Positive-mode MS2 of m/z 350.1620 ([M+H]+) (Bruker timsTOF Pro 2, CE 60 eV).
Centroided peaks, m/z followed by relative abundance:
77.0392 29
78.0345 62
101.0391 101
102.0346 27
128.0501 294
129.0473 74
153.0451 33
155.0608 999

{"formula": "C19H19N5O2", "smiles": "c1ccn2cc(CN3CC4COCC4(c4nnc(C)o4)C3)c(C#N)c2c1"}
